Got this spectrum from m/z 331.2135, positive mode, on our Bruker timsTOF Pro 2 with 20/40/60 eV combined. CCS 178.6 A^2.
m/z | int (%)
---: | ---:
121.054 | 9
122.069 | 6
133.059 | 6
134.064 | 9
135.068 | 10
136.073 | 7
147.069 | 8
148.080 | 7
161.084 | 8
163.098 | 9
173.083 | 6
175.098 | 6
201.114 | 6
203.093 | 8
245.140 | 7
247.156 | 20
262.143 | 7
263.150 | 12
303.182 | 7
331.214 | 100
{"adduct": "[M+H]+", "neutral_mass": "330.2056", "precursor_ion": "C18H27N4O2+", "fragments": "136.073 C6H8N4+; 122.069 C6H8N3+", "formula": "C18H26N4O2", "rdbe": "8", "groups": "aniline nitrogen; morpholine", "smiles": "c1cnc(N2CCOC3(CCC3)C2)c(N2CCOC3(CCC3)C2)n1", "name": "8-(3-{5-oxa-8-azaspiro[3.5]nonan-8-yl}pyrazin-2-yl)-5-oxa-8-azaspiro[3.5]nonane"}
